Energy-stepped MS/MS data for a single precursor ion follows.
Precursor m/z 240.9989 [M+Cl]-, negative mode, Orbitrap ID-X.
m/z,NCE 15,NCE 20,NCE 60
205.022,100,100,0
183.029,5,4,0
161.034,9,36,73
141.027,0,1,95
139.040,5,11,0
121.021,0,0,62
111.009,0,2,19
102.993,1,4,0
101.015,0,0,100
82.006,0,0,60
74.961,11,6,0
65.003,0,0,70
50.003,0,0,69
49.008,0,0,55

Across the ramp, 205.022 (C7H4F3N2O2-) is the base peak at the low end and 101.015 (C6HN2-) at the high end.
formula	C7H5F3N2O2
smiles	Nc1ccc(C(F)(F)F)nc1C(=O)O
